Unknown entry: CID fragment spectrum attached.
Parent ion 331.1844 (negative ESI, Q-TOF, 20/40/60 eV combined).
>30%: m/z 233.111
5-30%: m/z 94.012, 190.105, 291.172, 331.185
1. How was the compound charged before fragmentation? [M-H]-
2. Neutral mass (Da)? 332.1911
3. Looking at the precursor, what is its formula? C16H25F2N2O3-
4. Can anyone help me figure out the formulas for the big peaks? 291.172 C16H23N2O3-; 233.111 C10H15F2N2O2-; 94.012 C2H2F2NO-
5. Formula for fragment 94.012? C2H2F2NO-
6. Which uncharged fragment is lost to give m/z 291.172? F2H2
7. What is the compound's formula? C16H26F2N2O3
8. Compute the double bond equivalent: 4
9. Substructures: amide, alcohol
10. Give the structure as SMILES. NC(=O)CC1CCCN(C(=O)C(F)(F)C2(O)CCCCC2)CC1
